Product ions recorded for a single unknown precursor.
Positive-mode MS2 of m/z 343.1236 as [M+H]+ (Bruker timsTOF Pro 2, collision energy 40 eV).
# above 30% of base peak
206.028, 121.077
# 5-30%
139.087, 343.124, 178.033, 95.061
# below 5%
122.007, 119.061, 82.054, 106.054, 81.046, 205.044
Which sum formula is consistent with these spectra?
C17H18N4O2S
Substructure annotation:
amide; lactam; thioether; benzene ring; imidazole
Compound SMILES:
CC1Sc2ccc(C(=O)NC3CCc4nccn4C3)cc2NC1=O
